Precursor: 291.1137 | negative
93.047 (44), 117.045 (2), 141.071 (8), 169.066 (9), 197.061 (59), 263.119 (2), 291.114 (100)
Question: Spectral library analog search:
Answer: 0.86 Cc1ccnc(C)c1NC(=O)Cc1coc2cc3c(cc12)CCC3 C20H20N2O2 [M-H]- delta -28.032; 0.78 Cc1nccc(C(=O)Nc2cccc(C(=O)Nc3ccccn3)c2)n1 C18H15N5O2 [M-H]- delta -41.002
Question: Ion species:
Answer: [M-H]-
Question: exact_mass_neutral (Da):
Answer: 292.1212
Question: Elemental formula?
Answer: C18H16N2O2
Question: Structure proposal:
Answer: O=C(Cc1coc2cc3c(cc12)CCC3)Nc1cccnc1
Question: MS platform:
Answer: Bruker timsTOF Pro 2
Question: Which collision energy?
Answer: stepped 20/40/60 eV
Question: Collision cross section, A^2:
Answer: 176.4
